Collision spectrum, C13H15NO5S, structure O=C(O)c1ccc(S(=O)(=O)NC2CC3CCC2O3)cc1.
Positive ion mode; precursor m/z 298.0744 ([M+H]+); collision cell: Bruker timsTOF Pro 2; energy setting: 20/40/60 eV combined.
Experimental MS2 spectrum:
**above 30% of base peak** 79.055 [C6H7+], 79.058, 97.065 [C6H9O+], 121.029 [C7H5O2+]
**5-30%** 67.055 [C5H7+], 77.039 [C6H5+], 77.041, 112.052, 113.083 [C6H11NO+], 184.990 [C7H5O4S+], 202.017 [C7H8NO4S+], 214.020 [C8H8NO4S+], 280.066 [C13H14NO4S+]
**below 5%** 140.999
CCS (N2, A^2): 166.1
